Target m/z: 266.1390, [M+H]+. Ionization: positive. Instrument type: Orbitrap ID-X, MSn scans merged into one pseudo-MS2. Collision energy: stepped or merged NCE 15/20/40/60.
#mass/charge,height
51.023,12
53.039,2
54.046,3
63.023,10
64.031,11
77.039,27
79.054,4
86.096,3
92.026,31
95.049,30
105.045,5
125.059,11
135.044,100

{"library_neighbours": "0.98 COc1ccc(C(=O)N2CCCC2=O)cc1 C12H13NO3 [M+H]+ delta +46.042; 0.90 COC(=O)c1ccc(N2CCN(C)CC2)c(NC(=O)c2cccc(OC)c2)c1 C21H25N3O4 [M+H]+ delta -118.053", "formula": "C14H19NO4", "fragments": "135.044 C8H7O2+; 125.059 C7H9O2+; 95.049 C6H7O+; 92.026 C6H4O+; 77.039 C6H5+; 64.031 C5H4+; 63.023 C5H3+; 51.023 C4H3+", "rdbe": "6", "class": "Organic acids and derivatives > Carboxylic acids and derivatives > Amino acids, peptides, and analogues", "smiles": "c1cc(C(=O)NC(CC(C)C)C(=O)O)ccc1OC", "name": "(2R)-2-[(4-methoxyphenyl)formamido]-4-methylpentanoic acid"}
